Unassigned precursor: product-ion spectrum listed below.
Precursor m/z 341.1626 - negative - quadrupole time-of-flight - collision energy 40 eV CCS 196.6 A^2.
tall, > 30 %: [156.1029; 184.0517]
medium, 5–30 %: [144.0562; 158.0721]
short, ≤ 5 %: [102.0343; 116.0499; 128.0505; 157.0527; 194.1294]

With [M-H]- as the ion type, we get M = 341.1626 + 1.0073 = 342.1699.
The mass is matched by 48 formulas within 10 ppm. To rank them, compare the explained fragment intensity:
C18H22N4O3 +2.0 ppm, 100%
C16H27N2O4P -2.8 ppm, 100%
C17H27ClN2O3 -3.3 ppm, 99%
C14H26F3N2O2P +4.3 ppm, 89%
Fragment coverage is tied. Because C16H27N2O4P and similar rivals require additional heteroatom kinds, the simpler C18H22N4O3 is chosen (+2.0 ppm; RDBE 10).
Product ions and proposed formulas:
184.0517 C10H6N3O-, loss of C8H15NO2
158.0721 C9H8N3-, loss of C9H13NO3
156.1029 C8H14NO2-, loss of C10H7N3O
144.0562 C8H6N3-, loss of C10H15NO3
Fragments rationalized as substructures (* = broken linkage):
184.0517 *C(=O)Cn1cnc(-c2ccccc2)n1
158.0721 *Cn1cnc(-c2ccccc2)n1
156.1029 *N1CCCC(CCC(=O)O)C1
144.0562 *n1cnc(-c2ccccc2)n1
What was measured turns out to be O=C(O)CCC1CCCN(C(=O)Cn2cnc(-c3ccccc3)n2)C1, i.e. C18H22N4O3.
